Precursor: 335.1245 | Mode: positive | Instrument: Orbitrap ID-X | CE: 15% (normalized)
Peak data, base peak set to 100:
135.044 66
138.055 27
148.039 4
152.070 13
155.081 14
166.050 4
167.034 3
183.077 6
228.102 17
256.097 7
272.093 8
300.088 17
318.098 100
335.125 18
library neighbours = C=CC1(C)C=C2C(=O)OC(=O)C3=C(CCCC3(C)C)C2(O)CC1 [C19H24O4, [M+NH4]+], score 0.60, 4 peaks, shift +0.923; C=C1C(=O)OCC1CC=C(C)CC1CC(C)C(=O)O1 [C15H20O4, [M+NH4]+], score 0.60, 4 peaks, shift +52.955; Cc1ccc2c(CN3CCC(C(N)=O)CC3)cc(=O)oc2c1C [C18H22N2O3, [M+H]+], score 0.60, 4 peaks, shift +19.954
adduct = [M+H]+
formula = C16H18N2O6
fragments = 318.098 C16H16NO6+; 300.088 C16H14NO5+; 272.093 C15H14NO4+; 228.102 C14H14NO2+; 155.081 C7H11N2O2+; 152.070 C8H10NO2+; 138.055 C7H8NO2+; 135.044 C8H7O2+
smiles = COc1cccc(C(=O)NC2CC(N)(C(=O)O)C3C(C(=O)O)C23)c1
name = (1S,2S,4S,5R,6S)-2-amino-4-((3-methoxybenzene-1-carbonyl)amino)bicyclo(3.1.0)hexane-2,6-dicarboxylic acid
